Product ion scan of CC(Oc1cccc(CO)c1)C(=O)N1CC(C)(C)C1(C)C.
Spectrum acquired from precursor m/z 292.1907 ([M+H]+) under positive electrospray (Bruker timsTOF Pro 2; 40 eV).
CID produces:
[89.039]=58
[91.055]=32
[93.071]=14
[105.071]=30
[107.050]=54
[121.066]=100
[133.065]=46
[151.076]=49
